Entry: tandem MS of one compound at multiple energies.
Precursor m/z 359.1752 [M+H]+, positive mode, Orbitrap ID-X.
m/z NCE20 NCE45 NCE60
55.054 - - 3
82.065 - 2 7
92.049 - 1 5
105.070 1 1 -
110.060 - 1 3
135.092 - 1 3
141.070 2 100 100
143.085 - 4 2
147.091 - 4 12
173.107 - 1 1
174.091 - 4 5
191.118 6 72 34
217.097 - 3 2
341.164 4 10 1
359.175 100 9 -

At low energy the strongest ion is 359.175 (C23H23N2O2+), but at high energy 141.070 (C11H9+) outgrows it.
FRAGMENTS: 191.118 C11H15N2O+, 147.091 C9H11N2+, 141.070 C11H9+
FORMULA: C23H22N2O2
SMILES: O=C(Cc1cccc2ccccc12)Nc1cccc(N2CCCCC2=O)c1
